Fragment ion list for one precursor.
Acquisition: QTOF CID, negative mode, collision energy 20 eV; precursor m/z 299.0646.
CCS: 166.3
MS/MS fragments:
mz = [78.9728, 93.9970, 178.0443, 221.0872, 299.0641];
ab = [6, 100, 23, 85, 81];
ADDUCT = [M-H]-
NEUTRAL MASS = 300.0715
PRECURSOR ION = C11H15N4O2S2-
FRAGMENTS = 221.0872 C10H13N4S-, 178.0443 C8H8N3S-, 93.9970 CH4NO2S-, 78.9728 HNO2S-
FORMULA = C11H16N4O2S2
RDBE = 6
GROUPS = sulfonamide; thiophene; pyrimidine
SMILES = Cc1nc(NCCNS(C)(=O)=O)c2c(C)csc2n1
